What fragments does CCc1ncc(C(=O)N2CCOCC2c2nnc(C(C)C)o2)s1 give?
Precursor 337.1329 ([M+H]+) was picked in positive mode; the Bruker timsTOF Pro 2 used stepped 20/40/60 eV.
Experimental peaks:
112.0224 : 63 = C5H6NS+; 114.0183 : 3; 140.0172 : 100 = C6H6NOS+; 142.0127 : 5; 169.0441 : 4 = C7H9N2OS+; 183.0232 : 2; 225.0695 : 12 = C10H13N2O2S+; 252.0803 : 6; 337.1329 : 15 = C15H21N4O3S+
